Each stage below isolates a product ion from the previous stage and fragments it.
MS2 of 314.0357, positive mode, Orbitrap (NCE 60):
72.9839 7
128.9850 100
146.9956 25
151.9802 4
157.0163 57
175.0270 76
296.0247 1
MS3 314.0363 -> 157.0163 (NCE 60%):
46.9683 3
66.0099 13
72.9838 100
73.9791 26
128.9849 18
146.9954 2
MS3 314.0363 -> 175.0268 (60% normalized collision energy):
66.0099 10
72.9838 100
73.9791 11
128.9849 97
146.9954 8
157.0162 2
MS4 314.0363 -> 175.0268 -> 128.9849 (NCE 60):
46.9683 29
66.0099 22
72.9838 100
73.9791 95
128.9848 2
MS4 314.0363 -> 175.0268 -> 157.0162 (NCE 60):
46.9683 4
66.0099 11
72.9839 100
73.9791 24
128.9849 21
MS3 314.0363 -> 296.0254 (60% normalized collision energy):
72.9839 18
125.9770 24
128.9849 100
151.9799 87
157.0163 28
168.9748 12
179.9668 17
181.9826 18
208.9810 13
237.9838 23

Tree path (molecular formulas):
C12H13ClN3O3S+ -(C6H7NO2S)-> C6H6ClN2O+
C12H13ClN3O3S+ -(H2O)-> C12H11ClN3O2S+
1. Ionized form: [M+H]+
2. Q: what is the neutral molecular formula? C12H12ClN3O3S
3. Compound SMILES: CCn1cc(Cl)c(C(=O)Nc2ccsc2C(=O)OC)n1
